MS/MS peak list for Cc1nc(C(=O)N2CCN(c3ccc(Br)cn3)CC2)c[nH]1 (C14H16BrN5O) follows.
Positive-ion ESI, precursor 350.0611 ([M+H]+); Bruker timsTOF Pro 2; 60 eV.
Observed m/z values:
+ (below 5%) at m/z 171.9758,196.9716 [C7H6BrN2+].
++ (5-30%) at m/z 81.0455 [C4H5N2+],155.9450 [C5H3BrN+],119.0610 [C7H7N2+],108.0563 [C5H6N3+].
+++ (above 30% of base peak) at m/z 109.0401 [C5H5N2O+],198.9870 [C7H8BrN2+].
